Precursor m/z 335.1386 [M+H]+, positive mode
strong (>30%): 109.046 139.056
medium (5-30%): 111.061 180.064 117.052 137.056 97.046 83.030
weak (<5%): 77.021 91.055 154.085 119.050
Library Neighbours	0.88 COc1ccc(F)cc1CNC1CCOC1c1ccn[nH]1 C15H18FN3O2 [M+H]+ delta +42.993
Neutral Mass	334.1304
Formula	C15H18F4N2O2
Fragments	180.064 C7H9F3NO+, 139.056 C8H8FO+, 137.056 C6H8F3+, 117.052 C6H7F2+, 77.021 C3H3F2+
Smiles	COc1ccc(F)cc1CNC(=O)N1CCCC(C(F)(F)F)C1
Instrument	Bruker timsTOF Pro 2
Collision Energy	40 eV
Ccs	169.7
